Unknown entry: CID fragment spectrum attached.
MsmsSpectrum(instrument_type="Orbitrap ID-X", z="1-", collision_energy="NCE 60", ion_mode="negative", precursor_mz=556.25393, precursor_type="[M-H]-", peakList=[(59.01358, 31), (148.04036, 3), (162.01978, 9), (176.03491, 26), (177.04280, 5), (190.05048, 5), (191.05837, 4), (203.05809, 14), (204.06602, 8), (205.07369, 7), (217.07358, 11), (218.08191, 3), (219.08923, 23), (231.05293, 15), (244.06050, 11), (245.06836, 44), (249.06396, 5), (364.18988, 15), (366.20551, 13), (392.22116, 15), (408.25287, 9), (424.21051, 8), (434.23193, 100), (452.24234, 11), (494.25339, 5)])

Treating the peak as [M-H]- leaves a neutral of 556.25393 + 1.0073 = 557.2612 Da.
5 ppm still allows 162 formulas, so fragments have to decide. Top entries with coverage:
C24H40N5O8P -0.4 ppm, 100%
C23H36FN7O8 +0.5 ppm, 100%
C25H40ClN5O7 -0.8 ppm, 100%
C30H39NO9 -2.3 ppm, 100%
Parsimony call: C30H39NO9 (-2.3 ppm, RDBE 12) beats C24H40N5O8P, which covers the fragments equally but needs more heteroatom kinds.
Product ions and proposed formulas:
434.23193 C27H32NO4-, loss of C3H6O5
392.22116 C25H30NO3-, loss of C5H8O6
364.18988 C23H26NO3-, loss of C7H12O6
176.03491 C9H6NO3-, loss of C21H32O6
59.01358 C2H3O2-, loss of C28H35NO7; acetate or sugar cross-ring ion
Ontology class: Organic acids and derivatives > Carboxylic acids and derivatives > Amino acids, peptides, and analogues
We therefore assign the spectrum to CC(=O)OC1CCC2(C)C(CCC(C)C23Cc2c(O)cc4c(c2O3)CN(C(CCC(=O)O)C(=O)O)C4=O)C1(C)C, a compound of formula C30H39NO9.
